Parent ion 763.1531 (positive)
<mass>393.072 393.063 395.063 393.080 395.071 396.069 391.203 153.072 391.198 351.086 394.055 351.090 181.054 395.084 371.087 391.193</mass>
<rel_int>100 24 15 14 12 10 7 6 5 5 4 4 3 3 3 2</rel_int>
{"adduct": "[2M+Na]+", "neutral_mass": "370.0808", "formula": "C16H14ClF3N4O", "name": "1-(3-chloropyridin-2-yl)-4-[3-(trifluoromethyl)pyridine-2-carbonyl]piperazine", "smiles": "O=C(c1ncccc1C(F)(F)F)N1CCN(c2ncccc2Cl)CC1", "instrument": "Bruker timsTOF Pro 2", "collision_energy": "60 eV", "ccs": "269.9"}
